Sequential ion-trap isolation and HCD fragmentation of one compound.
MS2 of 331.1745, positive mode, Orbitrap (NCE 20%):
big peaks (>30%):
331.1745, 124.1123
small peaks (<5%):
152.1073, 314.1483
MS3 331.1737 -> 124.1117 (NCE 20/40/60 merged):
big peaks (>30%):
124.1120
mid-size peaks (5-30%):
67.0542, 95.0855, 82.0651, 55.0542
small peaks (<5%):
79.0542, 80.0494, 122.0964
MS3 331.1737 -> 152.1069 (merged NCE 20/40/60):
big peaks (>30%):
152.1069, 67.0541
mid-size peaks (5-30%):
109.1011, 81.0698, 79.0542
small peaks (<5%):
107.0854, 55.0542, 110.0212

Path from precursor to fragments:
C15H22F3N4O+ -(C7H8F3N3O)-> C8H14N+
C15H22F3N4O+ -(C6H8F3N3)-> C9H14NO+
Adduct	[M+H]+
Formula	C15H21F3N4O
Smiles	Cn1nc(CNC(=O)C23CCCCC2NCC3)cc1C(F)(F)F
